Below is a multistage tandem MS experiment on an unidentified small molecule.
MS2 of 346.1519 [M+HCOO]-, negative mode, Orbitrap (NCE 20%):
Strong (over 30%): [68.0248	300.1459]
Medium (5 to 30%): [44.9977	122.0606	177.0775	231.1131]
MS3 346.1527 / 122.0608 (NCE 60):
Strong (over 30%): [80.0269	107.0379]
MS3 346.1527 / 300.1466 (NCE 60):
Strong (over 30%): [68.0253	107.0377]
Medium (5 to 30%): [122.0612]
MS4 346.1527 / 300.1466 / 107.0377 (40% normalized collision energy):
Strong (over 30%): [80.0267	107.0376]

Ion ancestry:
C16H20N5O4-, minus C9H12N4O3 gives C7H8NO-
C16H20N5O4-, minus CH2O2 gives C15H18N5O2-, minus C9H13N4O gives C6H5NO-
Predicted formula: C15H19N5O2
What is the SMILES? c1ncnn1CC1CCCN1C(=O)Nc1cccc(OC)c1
